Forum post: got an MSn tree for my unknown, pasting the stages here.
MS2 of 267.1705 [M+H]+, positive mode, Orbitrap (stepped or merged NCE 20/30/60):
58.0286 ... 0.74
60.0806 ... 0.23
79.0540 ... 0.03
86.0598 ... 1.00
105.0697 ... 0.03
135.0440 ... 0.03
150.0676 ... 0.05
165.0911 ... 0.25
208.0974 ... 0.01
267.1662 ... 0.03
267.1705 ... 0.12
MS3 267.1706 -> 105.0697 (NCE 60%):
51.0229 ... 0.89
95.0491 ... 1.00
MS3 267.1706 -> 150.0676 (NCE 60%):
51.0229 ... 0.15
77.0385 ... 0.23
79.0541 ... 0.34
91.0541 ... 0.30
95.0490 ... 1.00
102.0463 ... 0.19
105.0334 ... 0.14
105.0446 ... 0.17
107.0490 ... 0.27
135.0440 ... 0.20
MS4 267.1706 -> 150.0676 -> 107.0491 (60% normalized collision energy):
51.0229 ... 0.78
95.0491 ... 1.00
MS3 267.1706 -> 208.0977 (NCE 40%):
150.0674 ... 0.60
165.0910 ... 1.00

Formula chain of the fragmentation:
C14H23N2O3+ -(C6H14N2O3)-> C8H9+
C14H23N2O3+ -(C5H13N2O)-> C9H10O2+ -(C2H3O)-> C7H7O+
C14H23N2O3+ -(C3H9N)-> C11H14NO3+
Neutral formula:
C14H22N2O3
Which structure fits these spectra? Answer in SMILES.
CCN(C)C(=O)NCCc1ccc(OC)c(OC)c1
